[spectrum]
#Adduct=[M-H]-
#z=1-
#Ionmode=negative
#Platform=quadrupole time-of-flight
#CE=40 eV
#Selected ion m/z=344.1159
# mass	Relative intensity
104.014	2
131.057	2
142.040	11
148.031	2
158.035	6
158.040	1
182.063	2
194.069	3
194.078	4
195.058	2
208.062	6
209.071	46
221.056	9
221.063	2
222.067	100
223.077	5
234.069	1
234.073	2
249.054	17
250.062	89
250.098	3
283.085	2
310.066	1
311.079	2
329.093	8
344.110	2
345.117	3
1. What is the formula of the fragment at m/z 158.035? C8H4N3O-
2. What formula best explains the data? C19H15N5O2
3. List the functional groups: amide, methoxy, benzene ring, imidazole, pyrimidine
4. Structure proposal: COc1ccc(-n2c(NC(=O)c3ccncn3)nc3ccccc32)cc1
